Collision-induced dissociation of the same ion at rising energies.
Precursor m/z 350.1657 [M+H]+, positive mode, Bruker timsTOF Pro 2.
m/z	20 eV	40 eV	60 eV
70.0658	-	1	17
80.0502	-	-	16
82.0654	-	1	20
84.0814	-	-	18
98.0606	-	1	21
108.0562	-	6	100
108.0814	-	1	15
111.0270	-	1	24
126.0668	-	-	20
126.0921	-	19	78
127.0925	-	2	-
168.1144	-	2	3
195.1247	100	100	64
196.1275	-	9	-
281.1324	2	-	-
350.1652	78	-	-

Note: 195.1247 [C9H15N4O+] is the top peak at low CE, replaced by 108.0562 [C5H6N3+] once the energy is high.
FRAGMENTS: 195.1247 C9H15N4O+, 126.0921 C7H12NO+, 126.0668 C5H8N3O+, 111.0270 C6H7S+, 108.0814 C7H10N+, 108.0562 C5H6N3+, 98.0606 C5H8NO+, 84.0814 C5H10N+
FORMULA: C16H23N5O2S
SMILES: CC(C(=O)NCCc1cccs1)N1CCOC(Cn2cncn2)C1
